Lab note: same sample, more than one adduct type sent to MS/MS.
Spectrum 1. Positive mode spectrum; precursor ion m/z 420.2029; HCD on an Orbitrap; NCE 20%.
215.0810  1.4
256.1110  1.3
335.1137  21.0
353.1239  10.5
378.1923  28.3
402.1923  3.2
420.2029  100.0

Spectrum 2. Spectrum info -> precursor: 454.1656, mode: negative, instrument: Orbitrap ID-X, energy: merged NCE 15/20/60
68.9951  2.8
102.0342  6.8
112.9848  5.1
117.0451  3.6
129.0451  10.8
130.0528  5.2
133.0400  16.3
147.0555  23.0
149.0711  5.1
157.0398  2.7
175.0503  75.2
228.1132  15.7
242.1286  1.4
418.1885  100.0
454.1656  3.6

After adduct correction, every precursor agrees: 419.1956 from 420.2029 as [M+H]+, 419.1962 from 454.1656 as [M+Cl]-.
1. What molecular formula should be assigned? C23H25N5O3
2. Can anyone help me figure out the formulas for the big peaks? from the [M+Cl]- precursor, 228.1132 C13H14N3O-, 175.0503 C9H7N2O2-, 147.0555 C8H7N2O-, 133.0400 C7H5N2O-, 129.0451 C8H5N2-
3. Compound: N-(4-ACETAMIDOPHENYL)-2-[3-(PIPERIDINE-1-CARBONYL)-1H-INDAZOL-1-YL]ACETAMIDE
4. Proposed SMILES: C(C(=O)Nc1ccc(NC(C)=O)cc1)n1nc(C(=O)N2CCCCC2)c2ccccc21
